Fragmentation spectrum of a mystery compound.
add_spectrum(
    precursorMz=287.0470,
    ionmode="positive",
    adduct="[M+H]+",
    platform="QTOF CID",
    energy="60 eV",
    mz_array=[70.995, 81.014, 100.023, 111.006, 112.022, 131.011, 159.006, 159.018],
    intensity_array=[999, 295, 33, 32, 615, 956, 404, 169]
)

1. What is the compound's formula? C12H9F3N2OS
2. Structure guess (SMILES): Cc1nc(CNC(=O)c2c(F)ccc(F)c2F)cs1
